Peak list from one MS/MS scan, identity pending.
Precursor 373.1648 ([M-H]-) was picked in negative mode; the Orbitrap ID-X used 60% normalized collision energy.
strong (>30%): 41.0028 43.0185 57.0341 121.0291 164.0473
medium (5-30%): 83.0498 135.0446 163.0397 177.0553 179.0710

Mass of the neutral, [M-H]- basis: 373.1648 + 1.0073 = 374.1721 Da
With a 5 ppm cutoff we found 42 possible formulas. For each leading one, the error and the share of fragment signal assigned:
C16H27ClN4O4 0.0 ppm, 100%
C15H27N4O5P +0.5 ppm, 100%
C19H28F2O3S -1.7 ppm, 100%
C21H26O6 -2.3 ppm, 100%
C19H25F3O4 +4.2 ppm, 100%
Equal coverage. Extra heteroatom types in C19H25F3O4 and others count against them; C21H26O6 stands (-2.3 ppm, RDBE 9).
Key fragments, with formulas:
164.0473 C9H8O3-, loss of C12H17O3
121.0291 C7H5O2-, loss of C14H20O4
57.0341 C3H5O-, loss of C18H20O5
43.0185 C2H3O-, loss of C19H22O5
41.0028 C2HO-, loss of C19H24O5
Fragments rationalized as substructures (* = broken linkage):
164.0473 *Oc1cc(CCC(*)=O)ccc1O
How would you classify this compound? Phenylpropanoids and polyketides > Diarylheptanoids > Linear diarylheptanoids
Which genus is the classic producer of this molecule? Zingiber
Our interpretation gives (5S)-5-hydroxy-1,7-bis(4-hydroxy-3-methoxyphenyl)heptan-3-one (C21H26O6): O(C)c1cc(CCC(O)CC(=O)CCc2ccc(O)c(OC)c2)ccc1O
